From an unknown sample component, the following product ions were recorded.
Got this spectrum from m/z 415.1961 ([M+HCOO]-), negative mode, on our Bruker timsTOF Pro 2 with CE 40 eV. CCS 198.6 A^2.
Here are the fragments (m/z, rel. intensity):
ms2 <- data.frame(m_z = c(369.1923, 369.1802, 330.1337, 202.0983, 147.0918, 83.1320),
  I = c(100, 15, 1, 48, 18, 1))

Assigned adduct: [M+HCOO]-. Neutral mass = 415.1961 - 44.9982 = 370.1979 Da.
Formula: C18H25F3N4O, -0.4 ppm, RDBE 7 (one of 59 candidates at 10 ppm).
Key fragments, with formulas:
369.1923 C18H24F3N4O-, loss of formic acid from the adduct (CH2O2)
202.0983 C11H12N3O-, loss of C8H14F3NO2
147.0918 C9H11N2-, loss of C10H15F3N2O3
Suggested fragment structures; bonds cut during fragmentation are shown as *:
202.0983 *C(=O)NCc1ccnc(N2CCCC2)c1
147.0918 *c1ccnc(N2CCCC2)c1
Output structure O=C(NCc1ccnc(N2CCCC2)c1)NC1CCC(C(F)(F)F)CC1, formula C18H25F3N4O.
